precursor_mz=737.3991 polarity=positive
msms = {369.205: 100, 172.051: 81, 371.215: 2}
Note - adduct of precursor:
[2M+H]+
Formula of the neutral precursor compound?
C19H24N6O2
Identify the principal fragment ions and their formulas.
172.051 C9H6N3O+
Functional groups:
amide, urea, benzene ring, piperazine
Q: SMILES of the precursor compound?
CC(C)CN1CC2CN(C(=O)c3ccc(-c4ncn[nH]4)cc3)CCN2C1=O
Instrument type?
Bruker timsTOF Pro 2
Energy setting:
40 eV
CCS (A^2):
265.2
